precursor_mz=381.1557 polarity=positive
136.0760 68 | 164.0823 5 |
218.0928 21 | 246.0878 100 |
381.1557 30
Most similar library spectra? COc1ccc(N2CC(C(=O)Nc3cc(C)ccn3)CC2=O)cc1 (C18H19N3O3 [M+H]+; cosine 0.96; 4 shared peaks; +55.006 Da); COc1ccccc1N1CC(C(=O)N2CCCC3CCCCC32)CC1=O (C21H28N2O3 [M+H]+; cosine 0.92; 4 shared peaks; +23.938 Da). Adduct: [M+H]+. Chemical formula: C20H20N4O4. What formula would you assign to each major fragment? 246.0878 C12H12N3O3+; 218.0928 C11H12N3O2+; 164.0823 C8H10N3O+; 136.0760 C8H10NO+. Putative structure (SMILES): COc1ccccc1N1CC(C(=O)N2CCC(=O)Nc3ccncc32)CC1=O. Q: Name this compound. 1-(2-methoxyphenyl)-4-{2-oxo-1H,2H,3H,4H,5H-pyrido[3,4-b][1,4]diazepine-5-carbonyl}pyrrolidin-2-one. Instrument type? Orbitrap ID-X. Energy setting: NCE 20.
